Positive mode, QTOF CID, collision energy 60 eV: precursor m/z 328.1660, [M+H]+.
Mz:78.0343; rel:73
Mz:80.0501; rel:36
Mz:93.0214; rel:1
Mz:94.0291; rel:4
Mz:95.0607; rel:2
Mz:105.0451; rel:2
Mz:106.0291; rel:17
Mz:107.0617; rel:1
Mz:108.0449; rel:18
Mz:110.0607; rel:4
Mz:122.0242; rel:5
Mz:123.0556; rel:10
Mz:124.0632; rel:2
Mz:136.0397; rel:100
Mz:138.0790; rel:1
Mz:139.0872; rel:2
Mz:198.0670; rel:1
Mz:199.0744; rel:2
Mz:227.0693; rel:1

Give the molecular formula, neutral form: C18H21N3O3. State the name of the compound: N-{[2-(cyclopentyloxy)pyridin-4-yl]methyl}-2-methoxypyridine-3-carboxamide. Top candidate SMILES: c1cnc(OC)c(C(=O)NCc2ccnc(OC3CCCC3)c2)c1.
